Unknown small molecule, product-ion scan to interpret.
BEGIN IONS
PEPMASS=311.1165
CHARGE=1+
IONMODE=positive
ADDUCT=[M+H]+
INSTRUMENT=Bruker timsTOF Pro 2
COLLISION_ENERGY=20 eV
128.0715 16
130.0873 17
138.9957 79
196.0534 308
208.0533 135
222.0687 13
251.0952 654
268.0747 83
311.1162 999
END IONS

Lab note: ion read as [M+H]+, so M = 311.1165 - 1.0073 = 310.1092 Da.
A 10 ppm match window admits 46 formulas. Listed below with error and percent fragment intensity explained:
C10H16F2N4O5 +1.1 ppm, 99%
C13H18N4O3S -2.4 ppm, 99%
C15H19ClN2O3 +2.6 ppm, 100%
C14H19N2O4P +3.2 ppm, 100%
C13H15FN4O4 +4.8 ppm, 100%
Candidates C15H19ClN2O3 and C14H19N2O4P share identical fragment coverage; final call C15H19ClN2O3 (+2.6 ppm, RDBE 7).
My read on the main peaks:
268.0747 C13H15ClNO3+, loss of C2H5N
251.0952 C13H16ClN2O+, loss of acetic acid (C2H4O2)
208.0533 C11H11ClNO+, loss of C4H9NO2
196.0534 C10H11ClNO+, loss of C5H9NO2
138.9957 C7H4ClO+, loss of C8H16N2O2
Substructures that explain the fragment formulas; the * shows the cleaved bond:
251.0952 *CN1CCCN(C(=O)c2cccc(Cl)c2)CC1
138.9957 *C(=O)c1cccc(Cl)c1
Hit: 3-[4-(3-chlorobenzoyl)-1,4-diazepan-1-yl]propanoic acid, C15H19ClN2O3, O=C(O)CCN1CCCN(C(=O)c2cccc(Cl)c2)CC1
